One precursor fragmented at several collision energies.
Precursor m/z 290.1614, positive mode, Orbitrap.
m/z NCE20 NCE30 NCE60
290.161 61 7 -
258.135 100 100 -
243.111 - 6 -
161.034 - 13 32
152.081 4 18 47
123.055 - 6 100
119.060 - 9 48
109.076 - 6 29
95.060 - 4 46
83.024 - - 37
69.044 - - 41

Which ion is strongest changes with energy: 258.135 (C13H16N5O+) at the low end, 123.055 (C6H7N2O+) at the high end.
Adduct	[M+H]+
Fragments	258.135 C13H16N5O+, 152.081 C7H10N3O+, 123.055 C6H7N2O+, 119.060 C7H7N2+, 109.076 C6H9N2+, 95.060 C5H7N2+, 69.044 C3H5N2+
Formula	C14H19N5O2
Smiles	COc1cc(C)nc(N2CC(OC)(c3ccnn3C)C2)n1
